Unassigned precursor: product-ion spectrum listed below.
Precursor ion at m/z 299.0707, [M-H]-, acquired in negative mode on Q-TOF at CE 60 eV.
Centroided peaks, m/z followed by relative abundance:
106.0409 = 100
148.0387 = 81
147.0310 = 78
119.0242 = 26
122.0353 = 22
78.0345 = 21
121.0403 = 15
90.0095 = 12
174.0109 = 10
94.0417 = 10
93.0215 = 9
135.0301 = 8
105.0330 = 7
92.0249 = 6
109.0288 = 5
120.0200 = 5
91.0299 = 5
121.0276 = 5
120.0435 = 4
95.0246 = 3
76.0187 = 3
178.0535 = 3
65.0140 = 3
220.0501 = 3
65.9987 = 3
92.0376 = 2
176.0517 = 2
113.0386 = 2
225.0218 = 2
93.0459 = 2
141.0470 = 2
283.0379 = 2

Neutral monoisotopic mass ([M-H]-): 299.0707 + 1.0073 = 300.0780 Da
Taking C15H13ClN4O from the 57 candidates at 10 ppm (+0.6 ppm error, RDBE 11).
How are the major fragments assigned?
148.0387 C6H4N4O-, loss of C9H8Cl
147.0310 C6H3N4O-, loss of C9H9Cl
122.0353 C5H4N3O-, loss of C10H8ClN
119.0242 C6H3N2O-, loss of C9H9ClN2
106.0409 C5H4N3-, loss of C10H8ClNO
On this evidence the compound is N-(4-chloro-2,3-dihydro-1H-inden-1-yl)-3-methyl-[1,2]oxazolo[5,4-d]pyrimidin-4-amine (C15H13ClN4O), SMILES Clc1cccc2c1CCC2Nc1ncnc2onc(C)c12.
